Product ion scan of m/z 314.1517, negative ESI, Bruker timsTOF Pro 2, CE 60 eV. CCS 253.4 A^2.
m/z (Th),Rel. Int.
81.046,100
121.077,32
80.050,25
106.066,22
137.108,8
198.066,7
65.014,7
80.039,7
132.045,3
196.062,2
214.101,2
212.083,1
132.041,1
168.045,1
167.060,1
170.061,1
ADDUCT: [M-H]-
CANDIDATE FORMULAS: C17H21N3O3 (+2.2 ppm), C16H26ClNO3 (-3.6 ppm), C11H22N7O2P (+5.4 ppm), C12H21F4N3O2 (+6.3 ppm), C15H20F3N3O (+9.9 ppm); 34 CHNOPSFCl formulas within 10 ppm
FORMULA: C17H21N3O3
FRAGMENTS: 121.077 C7H9N2-, 106.066 C7H8N-, 81.046 C4H5N2-
SMILES: Cc1c(C(=O)Nc2ccccc2CC(=O)O)cnn1C(C)(C)C
